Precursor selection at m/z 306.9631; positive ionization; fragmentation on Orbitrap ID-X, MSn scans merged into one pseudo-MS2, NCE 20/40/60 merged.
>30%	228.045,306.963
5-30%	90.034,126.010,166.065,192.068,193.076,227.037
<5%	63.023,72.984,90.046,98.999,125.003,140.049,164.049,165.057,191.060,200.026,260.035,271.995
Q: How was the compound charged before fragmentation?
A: [M+H]+
Q: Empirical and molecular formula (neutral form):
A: C13H8BrClN2
Q: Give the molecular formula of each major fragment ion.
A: 271.995 C13H9BrN2+; 228.045 C13H9ClN2+; 227.037 C13H8ClN2+; 193.076 C13H9N2+; 192.068 C13H8N2+
Q: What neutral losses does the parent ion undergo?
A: Cl (a chlorine radical) to 271.995, Br (a bromine radical) to 228.045, BrH (hydrogen bromide) to 227.037
Q: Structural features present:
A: benzene ring; imidazole; aryl chloride; aryl bromide
Q: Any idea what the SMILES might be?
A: Clc1ccc2nc(-c3cccc(Br)c3)[nH]c2c1
